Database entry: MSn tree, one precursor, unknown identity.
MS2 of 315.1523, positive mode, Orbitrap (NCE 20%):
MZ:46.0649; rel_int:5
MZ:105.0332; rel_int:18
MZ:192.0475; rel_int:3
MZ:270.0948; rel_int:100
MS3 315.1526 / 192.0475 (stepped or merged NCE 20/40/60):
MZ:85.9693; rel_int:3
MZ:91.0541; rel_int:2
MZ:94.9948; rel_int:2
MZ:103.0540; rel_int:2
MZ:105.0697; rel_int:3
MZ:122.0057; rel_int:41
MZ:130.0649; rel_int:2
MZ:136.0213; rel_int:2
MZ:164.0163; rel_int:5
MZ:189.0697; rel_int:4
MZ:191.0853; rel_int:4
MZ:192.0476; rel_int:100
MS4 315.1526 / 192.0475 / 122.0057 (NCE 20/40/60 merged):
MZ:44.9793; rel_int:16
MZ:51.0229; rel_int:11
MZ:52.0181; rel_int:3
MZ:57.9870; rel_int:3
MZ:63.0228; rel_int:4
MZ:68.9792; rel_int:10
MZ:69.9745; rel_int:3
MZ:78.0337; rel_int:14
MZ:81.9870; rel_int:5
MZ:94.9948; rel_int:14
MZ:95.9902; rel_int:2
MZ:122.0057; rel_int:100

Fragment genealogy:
C18H23N2OS+, minus C8H13N gives C10H10NOS+
1. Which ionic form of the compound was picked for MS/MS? [M+H]+
2. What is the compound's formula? C18H22N2OS
3. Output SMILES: CN(C)Cc1sc2c(c1NC(=O)c1ccccc1)CCCC2
